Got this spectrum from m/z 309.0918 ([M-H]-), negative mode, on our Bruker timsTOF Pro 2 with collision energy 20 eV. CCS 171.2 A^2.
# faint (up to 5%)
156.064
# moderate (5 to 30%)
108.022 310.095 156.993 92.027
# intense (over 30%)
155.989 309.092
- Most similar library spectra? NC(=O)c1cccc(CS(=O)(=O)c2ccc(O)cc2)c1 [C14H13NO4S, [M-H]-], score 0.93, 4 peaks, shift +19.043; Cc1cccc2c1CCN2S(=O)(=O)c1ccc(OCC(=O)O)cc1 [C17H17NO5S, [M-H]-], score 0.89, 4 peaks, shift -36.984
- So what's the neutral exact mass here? 310.0987
- Formula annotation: C14H18N2O4S
- Assign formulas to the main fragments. 155.989 C6H4O3S-; 92.027 C6H4O-
- Does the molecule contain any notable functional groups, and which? sulfone; phenol; benzene ring
- 2D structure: CC(c1nc(C(C)(C)C)no1)S(=O)(=O)c1ccc(O)cc1
